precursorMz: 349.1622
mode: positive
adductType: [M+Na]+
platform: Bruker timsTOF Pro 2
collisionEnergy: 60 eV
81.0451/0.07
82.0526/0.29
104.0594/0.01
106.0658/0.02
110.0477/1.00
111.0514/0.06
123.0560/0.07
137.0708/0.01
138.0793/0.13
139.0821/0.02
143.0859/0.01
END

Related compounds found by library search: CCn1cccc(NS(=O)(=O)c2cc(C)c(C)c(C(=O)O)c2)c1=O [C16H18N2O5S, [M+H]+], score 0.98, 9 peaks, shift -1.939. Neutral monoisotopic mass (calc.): 326.1743. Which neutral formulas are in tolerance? C12H27ClN4O4 (+2.7 ppm), C18H22N4O2 (-4.0 ppm), C9H24FN8O2P (-4.3 ppm), C15H31FO2S2 (-6.0 ppm), C15H25F3O4 (+7.6 ppm); 32 CHNOPSFCl formulas within 10 ppm. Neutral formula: C18H22N4O2. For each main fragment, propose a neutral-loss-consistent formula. 138.0793 C7H10N2O+, 123.0560 C6H7N2O+, 110.0477 C5H6N2O+, 82.0526 C4H6N2+, 81.0451 C4H5N2+. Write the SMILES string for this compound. N#Cc1ccccc1N1CCCN(C(=O)CNC(=O)C2CC2)CC1. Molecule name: N-{2-[4-(2-cyanophenyl)-1,4-diazepan-1-yl]-2-oxoethyl}cyclopropanecarboxamide.
